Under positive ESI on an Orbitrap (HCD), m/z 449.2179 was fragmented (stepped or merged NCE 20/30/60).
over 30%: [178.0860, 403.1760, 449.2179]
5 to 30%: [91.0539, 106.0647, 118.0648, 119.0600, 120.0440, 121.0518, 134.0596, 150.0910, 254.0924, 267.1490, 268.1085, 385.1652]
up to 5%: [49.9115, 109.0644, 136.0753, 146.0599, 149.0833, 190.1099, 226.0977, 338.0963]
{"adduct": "[M+H]+", "formula": "C25H28N4O4", "precursor_ion": "C25H29N4O4+", "groups": "ester, methoxy, aniline nitrogen, benzene ring, piperazine", "smiles": "CCOC(=O)c1nn(-c2ccc(C)cc2)c(=O)cc1N1CCN(c2ccccc2OC)CC1"}
